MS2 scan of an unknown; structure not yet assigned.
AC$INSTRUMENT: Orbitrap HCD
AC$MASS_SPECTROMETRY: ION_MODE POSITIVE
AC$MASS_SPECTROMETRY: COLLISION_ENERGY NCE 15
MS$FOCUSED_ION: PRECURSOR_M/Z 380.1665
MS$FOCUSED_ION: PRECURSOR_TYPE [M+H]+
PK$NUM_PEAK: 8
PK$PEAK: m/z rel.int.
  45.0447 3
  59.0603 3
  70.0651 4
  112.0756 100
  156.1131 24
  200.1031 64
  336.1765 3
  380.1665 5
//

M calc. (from [M+H]+): 380.1665 - 1.0073 = 379.1592 Da
Accurate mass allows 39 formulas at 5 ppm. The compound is C14H25N3O9 (+0.4 ppm, 4 rings plus double bonds).
Annotated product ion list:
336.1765 C13H26N3O7+, loss of carbon dioxide (CO2)
200.1031 C8H14N3O3+, loss of C6H12O6
156.1131 C7H14N3O+, loss of C7H12O8
112.0756 C6H10NO+, loss of C8H16N2O8
70.0651 C4H8N+, loss of C10H18N2O9
Bond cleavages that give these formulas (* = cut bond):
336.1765 *C(N)=NC1CC(N)C(OC2C(O)C(O)C(O)C(O)C2O)OC1C
200.1031 *C1OC(C)C(N=C(N)C(=O)O)CC1N
156.1131 *C(N)=NC1CC(N)C(*)OC1C
112.0756 *C1CC(N)C(*)OC1C
Is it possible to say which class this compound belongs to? Organic oxygen compounds > Organooxygen compounds > Carbohydrates and carbohydrate conjugates
Which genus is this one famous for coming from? Streptomyces
This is Kasuminl (C14H25N3O9): CC1OC(OC2C(O)C(O)C(O)C(O)C2O)C(N)CC1N=C(N)C(=O)O
